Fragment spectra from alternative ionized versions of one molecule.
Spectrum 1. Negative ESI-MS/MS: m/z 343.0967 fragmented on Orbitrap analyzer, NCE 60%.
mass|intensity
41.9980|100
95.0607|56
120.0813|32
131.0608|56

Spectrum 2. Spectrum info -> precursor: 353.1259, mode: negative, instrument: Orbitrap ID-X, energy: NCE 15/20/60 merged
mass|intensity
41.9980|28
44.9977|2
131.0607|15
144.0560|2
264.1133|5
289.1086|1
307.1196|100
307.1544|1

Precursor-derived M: 308.1273 from 343.0967 as [M+Cl]-, 308.1277 from 353.1259 as [M+HCOO]-.
Q: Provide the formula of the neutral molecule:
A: C17H16N4O2
Q: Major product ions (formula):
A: from the [M+HCOO]- precursor, 307.1196 C17H15N4O2-; 264.1133 C16H14N3O-; 41.9980 CNO-
Q: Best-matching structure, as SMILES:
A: NC(=O)Cn1c(CNC(=O)c2ccccc2)nc2ccccc21
